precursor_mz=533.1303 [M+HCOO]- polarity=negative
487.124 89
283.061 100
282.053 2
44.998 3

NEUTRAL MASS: 488.1319
CANDIDATE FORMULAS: C24H24O11 (+0.5 ppm), C16H29Cl2F3N2O7 (+3.5 ppm), C24H18F2N8S (-4.6 ppm); 228 CHNOPSFCl formulas within 5 ppm
FORMULA: C24H24O11
PRECURSOR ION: C25H25O13-
FRAGMENTS: 487.124 C24H23O11-, 283.061 C16H11O5-, 44.998 CHO2-
CLASS: Isoflavonoid O-glycosides
NP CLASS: Shikimates and Phenylpropanoids > Isoflavonoids
SMILES: COc1cc2c(=O)c(-c3ccc(O)cc3)coc2cc1OC1OC(COC(C)=O)C(O)C(O)C1O
NAME: 6''-O-ACETYLGLYCITIN
MAIN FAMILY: Fabaceae
INSTRUMENT: Orbitrap ID-X
COLLISION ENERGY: NCE 20%
